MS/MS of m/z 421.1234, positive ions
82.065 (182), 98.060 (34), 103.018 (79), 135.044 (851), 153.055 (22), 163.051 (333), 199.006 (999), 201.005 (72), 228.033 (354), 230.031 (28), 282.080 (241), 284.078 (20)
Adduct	[M+H]+
Candidate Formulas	C10H26Cl2N10S2 (+0.2 ppm), C20H21FN2O5S (+1.4 ppm), C12H17F5N6O5 (-4.6 ppm), C16H15ClF2N10 (+5.6 ppm); 235 CHNOPSFCl formulas within 10 ppm
Formula	C20H21FN2O5S
Smiles	COC(=O)c1ccc(S(=O)(=O)N2CCC(C(=O)Nc3ccc(F)cc3)CC2)cc1
Instrument	Bruker timsTOF Pro 2
Collision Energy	40 eV
Ccs	198.0
